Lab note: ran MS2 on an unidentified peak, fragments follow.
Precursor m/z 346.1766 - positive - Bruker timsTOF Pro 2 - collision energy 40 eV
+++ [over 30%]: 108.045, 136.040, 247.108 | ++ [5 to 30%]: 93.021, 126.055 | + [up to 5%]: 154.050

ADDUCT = [M+H]+
FORMULA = C18H23N3O4
SMILES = N1(C(=O)c2cccc(OC)n2)C(C(=O)N2CCCC2)CC2OCCC21
